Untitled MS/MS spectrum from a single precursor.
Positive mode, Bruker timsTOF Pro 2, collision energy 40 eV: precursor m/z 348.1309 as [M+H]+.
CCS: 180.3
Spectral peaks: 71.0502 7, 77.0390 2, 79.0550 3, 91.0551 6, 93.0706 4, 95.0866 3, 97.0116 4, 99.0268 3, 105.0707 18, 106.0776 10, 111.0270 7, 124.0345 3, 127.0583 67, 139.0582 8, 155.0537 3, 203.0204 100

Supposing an [M+H]+ ion, M works out to 348.1309 - 1.0073 = 347.1236 Da.
72 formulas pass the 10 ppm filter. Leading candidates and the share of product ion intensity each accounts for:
C14H23FN3O2PS +1.0 ppm, 100%
C13H19F2N5O2S +2.5 ppm, 100%
C15H25NO4S2 +3.2 ppm, 100%
Coverage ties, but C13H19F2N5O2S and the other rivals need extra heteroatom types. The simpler C15H25NO4S2 is right (+3.2 ppm; RDBE 4).
With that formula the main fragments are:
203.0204 C8H11O2S2+, loss of C7H15NO2
139.0582 C8H11S+, loss of C7H15NO4S
127.0583 C7H11S+, loss of C8H15NO4S
93.0706 C7H9+, loss of C8H17NO4S2
79.0550 C6H7+, loss of C9H19NO4S2
71.0502 C4H7O+, loss of C11H19NO3S2
Putative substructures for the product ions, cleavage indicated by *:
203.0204 *S(=O)(=O)c1ccc(C(C)(C)C)s1
139.0582 *c1ccc(C(C)(C)C)s1
71.0502 *C1CCOC1
Formula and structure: C15H25NO4S2; CC(COC1CCOC1)NS(=O)(=O)c1ccc(C(C)(C)C)s1
